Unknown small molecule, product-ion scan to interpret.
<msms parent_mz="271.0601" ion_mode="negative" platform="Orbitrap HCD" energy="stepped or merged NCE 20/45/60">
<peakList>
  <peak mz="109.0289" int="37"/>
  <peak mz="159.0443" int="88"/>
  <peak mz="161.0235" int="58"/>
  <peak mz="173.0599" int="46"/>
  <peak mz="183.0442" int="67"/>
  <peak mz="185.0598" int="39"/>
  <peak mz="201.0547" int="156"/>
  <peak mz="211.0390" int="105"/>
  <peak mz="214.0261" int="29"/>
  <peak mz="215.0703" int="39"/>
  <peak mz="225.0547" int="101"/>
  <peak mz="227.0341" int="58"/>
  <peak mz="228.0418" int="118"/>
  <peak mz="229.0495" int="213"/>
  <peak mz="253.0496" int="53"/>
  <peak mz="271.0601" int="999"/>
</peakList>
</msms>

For [M-H]- the neutral molecule weighs 271.0601 + 1.0073 = 272.0674.
Formula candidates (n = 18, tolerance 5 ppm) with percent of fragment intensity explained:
C9H13N4O4P -0.2 ppm, 84%
C13H14F2O2S -3.2 ppm, 94%
C15H12O5 -4.0 ppm, 100%
Consensus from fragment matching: C15H12O5 (-4.0 ppm error, RDBE 10).
Observed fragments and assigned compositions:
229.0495 C13H9O4-, loss of C2H2O
228.0418 C13H8O4-, loss of C2H3O
225.0547 C14H9O3-, loss of CH2O2
211.0390 C13H7O3-, loss of C2H4O2
201.0547 C12H9O3-, loss of C3H2O2
183.0442 C12H7O2-, loss of C3H4O3
161.0235 C9H5O3-, loss of C6H6O2
The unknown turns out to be Protosappanin A; its formula is C15H12O5 and its SMILES is Oc1ccc2c(c1)OCC(=O)Cc1cc(O)c(O)cc1-2.
Likely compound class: Organooxygen compounds
